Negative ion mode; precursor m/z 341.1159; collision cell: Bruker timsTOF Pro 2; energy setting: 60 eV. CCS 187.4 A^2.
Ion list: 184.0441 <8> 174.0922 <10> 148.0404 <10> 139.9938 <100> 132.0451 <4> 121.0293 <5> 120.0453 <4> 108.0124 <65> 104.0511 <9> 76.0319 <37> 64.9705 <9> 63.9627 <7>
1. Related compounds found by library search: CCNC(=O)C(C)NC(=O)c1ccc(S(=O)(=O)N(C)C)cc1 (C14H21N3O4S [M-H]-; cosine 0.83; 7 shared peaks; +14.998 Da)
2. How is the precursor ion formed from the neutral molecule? [M-H]-
3. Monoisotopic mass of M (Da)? 342.1249
4. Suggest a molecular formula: C15H22N2O5S
5. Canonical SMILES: CN(C)S(=O)(=O)c1ccc(C(=O)NC(C(=O)O)C(C)(C)C)cc1
6. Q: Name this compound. (2S)-2-{[4-(dimethylsulfamoyl)phenyl]formamido}-3,3-dimethylbutanoic acid
